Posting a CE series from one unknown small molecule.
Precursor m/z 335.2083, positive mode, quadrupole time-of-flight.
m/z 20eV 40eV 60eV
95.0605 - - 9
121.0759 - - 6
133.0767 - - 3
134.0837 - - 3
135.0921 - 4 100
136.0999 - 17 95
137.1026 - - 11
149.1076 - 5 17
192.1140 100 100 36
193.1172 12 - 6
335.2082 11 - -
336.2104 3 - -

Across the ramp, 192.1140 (C10H14N3O+) is the base peak at the low end and 135.0921 (C8H11N2+) at the high end.
{"adduct": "[M+H]+", "fragments": "192.1140 C10H14N3O+, 149.1076 C9H13N2+, 136.0999 C8H12N2+, 135.0921 C8H11N2+", "formula": "C17H26N4O3", "smiles": "C1C(C(=O)O)CC(C)CN1C(=O)NCC1CCCn2cc(C)nc21"}
